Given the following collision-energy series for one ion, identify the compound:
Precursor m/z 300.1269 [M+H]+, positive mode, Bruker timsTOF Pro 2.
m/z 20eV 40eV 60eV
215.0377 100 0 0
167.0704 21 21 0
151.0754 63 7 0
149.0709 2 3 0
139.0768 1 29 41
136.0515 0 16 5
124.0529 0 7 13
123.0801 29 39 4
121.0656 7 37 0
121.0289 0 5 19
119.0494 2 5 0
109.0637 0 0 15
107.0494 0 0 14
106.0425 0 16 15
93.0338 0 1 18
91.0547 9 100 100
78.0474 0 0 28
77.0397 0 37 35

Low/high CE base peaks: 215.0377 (C9H11O4S+) / 91.0547 (C7H7+).
{"formula": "C14H21NO4S", "smiles": "COc1cc(S(=O)(=O)NC2CCCC2)c(OC)cc1C", "name": "N-cyclopentyl-2,5-dimethoxy-4-methylbenzene-1-sulfonamide"}
